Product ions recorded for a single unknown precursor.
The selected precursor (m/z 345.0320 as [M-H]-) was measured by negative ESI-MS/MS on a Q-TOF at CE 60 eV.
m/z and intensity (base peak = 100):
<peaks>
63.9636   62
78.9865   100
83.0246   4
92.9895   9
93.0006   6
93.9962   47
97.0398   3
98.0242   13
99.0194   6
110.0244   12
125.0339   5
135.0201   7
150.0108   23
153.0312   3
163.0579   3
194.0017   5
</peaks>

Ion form [M-H]-; neutral M computed as 345.0320 + 1.0073 = 346.0393.
How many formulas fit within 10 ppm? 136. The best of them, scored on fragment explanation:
C13H15ClN2O5S +0.7 ppm, 100%
C12H15N2O6PS +1.3 ppm, 100%
C14H10F4N2O2S -1.8 ppm, 100%
Both C13H15ClN2O5S and C12H15N2O6PS account for the product ions equally. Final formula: C13H15ClN2O5S (+0.7 ppm, RDBE 7).
Formulas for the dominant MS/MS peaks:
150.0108 C8H5ClN-, loss of C5H9NO5S
110.0244 C5H4NO2-, loss of C8H10ClNO3S
99.0194 C3H3N2O2-, loss of C10H11ClO3S
98.0242 C4H4NO2-, loss of C9H10ClNO3S
93.0006 C2H5O2S-, loss of C11H9ClN2O3
78.9865 CH3O2S-, loss of C12H11ClN2O3
63.9636 O2S-, loss of C13H14ClN2O3
Formula C13H15ClN2O5S - structure c1ccc(Cl)c(C(=O)NCC(=O)NC2CS(=O)(=O)CC2O)c1.
